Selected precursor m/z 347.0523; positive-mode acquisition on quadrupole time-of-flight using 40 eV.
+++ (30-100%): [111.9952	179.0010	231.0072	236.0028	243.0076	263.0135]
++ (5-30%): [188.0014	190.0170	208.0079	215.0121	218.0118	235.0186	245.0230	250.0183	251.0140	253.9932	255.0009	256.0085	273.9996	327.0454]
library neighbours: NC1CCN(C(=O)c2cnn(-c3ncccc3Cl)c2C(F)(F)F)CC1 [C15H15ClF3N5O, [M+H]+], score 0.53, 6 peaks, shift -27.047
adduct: [M+H]+
formula: C13H10ClF3N4O2
fragments: 273.9996 C10H4ClF3N3O+, 263.0135 C11H5ClFN4O+, 231.0072 C10H4ClN4O+
groups: amide, alcohol, pyridine, pyrazole, trifluoromethyl, aryl chloride
name: 1-[1-(3-chloropyridin-2-yl)-5-(trifluoromethyl)-1H-pyrazole-4-carbonyl]azetidin-3-ol
smiles: O=C(c1cnn(-c2ncccc2Cl)c1C(F)(F)F)N1CC(O)C1
